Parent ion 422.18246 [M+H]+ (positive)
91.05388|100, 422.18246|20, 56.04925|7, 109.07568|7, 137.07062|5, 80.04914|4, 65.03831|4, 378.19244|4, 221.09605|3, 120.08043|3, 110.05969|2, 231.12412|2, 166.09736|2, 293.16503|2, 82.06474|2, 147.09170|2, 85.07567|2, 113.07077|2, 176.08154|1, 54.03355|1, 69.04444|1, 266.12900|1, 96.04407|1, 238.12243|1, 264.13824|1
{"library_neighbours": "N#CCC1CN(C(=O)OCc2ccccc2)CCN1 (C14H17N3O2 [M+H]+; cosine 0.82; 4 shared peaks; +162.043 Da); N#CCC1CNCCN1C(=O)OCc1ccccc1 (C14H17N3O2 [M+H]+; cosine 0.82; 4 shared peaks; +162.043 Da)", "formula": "C22H23N5O4", "fragments": "378.19244 C21H24N5O2+, 91.05388 C7H7+, 80.04914 C5H6N+, 65.03831 C5H5+, 56.04925 C3H6N+", "diagnostic_ions": "91.05388 = benzyl/tropylium", "groups": "amide; carbamate; benzene ring", "smiles": "O=C(NCC(=O)N1CC(n2cc(COc3ccccc3)nn2)C1)OCc1ccccc1", "instrument": "Orbitrap ID-X", "collision_energy": "NCE 20/30/60 merged"}
